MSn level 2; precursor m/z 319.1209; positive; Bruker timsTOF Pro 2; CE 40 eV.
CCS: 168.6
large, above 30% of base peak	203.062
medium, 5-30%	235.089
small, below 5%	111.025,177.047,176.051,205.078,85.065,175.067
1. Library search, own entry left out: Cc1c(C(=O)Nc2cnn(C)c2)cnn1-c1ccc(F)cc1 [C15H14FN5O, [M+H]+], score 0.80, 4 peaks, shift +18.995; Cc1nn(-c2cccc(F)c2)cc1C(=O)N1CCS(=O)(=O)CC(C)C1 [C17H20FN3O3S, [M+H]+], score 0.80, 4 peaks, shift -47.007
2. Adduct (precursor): [M+H]+
3. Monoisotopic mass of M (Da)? 318.1128
4. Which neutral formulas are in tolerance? C15H15FN4O3 (+2.5 ppm), C12H20Cl2N6 (+3.1 ppm), C10H16ClFN8O (+5.2 ppm), C10H15F5N4O2 (+6.6 ppm); 60 CHNOPSFCl formulas within 10 ppm
5. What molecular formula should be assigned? C15H15FN4O3
6. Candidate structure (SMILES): COC1CC(c2nc(C)no2)N(c2nc3cc(F)ccc3o2)C1
